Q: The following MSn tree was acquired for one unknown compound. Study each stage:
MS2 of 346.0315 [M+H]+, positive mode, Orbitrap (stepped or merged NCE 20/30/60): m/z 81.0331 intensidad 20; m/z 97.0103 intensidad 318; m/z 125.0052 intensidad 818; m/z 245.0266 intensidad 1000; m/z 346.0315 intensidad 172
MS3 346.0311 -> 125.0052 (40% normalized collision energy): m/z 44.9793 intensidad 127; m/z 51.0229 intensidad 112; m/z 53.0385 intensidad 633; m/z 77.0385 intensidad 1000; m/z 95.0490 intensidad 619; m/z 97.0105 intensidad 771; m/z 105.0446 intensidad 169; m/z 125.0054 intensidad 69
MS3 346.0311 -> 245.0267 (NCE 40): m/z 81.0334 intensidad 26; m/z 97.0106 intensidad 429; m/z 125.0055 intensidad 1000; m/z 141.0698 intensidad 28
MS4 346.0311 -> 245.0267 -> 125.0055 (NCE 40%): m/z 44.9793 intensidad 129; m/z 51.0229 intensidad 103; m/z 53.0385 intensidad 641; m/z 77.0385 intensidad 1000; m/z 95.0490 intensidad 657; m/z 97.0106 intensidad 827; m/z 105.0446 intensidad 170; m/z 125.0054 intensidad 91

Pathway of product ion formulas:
C15H12N3O3S2+ -(C9H7N3O2S)-> C6H5OS+
C15H12N3O3S2+ -(C2H3N3S)-> C13H9O3S+ -(C7H4O2)-> C6H5OS+
Question: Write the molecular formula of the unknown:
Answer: C15H11N3O3S2
Question: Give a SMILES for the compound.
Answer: O=S(=O)(c1ccccc1)c1ccc(C(=O)Nc2nncs2)cc1
